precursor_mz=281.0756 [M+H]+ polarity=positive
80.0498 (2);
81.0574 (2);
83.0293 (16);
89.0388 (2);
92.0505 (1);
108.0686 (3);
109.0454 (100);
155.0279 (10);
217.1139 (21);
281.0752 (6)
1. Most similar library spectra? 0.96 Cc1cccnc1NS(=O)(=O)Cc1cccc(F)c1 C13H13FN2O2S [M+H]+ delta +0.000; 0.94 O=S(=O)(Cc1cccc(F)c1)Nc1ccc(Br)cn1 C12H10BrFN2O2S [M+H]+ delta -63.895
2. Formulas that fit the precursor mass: C13H13FN2O2S (+0.5 ppm), C14H17O2PS (-1.3 ppm), C8H16F3O5P (-1.5 ppm), C9H13FN2O7 (-8.4 ppm), C10H15Cl2FN4 (+9.1 ppm); 41 CHNOPSFCl formulas within 10 ppm
3. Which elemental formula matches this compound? C13H13FN2O2S
4. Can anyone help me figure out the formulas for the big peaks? 155.0279 C6H7N2OS+, 109.0454 C7H6F+
5. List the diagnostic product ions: 109.0454 = fluorobenzyl
6. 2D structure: Cc1cccc(NS(=O)(=O)Cc2cccc(F)c2)n1
7. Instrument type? Bruker timsTOF Pro 2
8. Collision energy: stepped 20/40/60 eV
9. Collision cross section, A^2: 152.3
